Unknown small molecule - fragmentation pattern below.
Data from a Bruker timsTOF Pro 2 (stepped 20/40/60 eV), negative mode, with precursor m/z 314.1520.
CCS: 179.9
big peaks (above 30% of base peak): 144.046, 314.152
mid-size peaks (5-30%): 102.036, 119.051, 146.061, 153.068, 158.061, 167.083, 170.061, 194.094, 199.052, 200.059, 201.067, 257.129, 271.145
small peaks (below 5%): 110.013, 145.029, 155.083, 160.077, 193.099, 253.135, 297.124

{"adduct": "[M-H]-", "formula": "C17H21N3O3", "smiles": "CCC(C)C(NC(=O)Cc1cc(-c2ccccc2)on1)C(N)=O"}
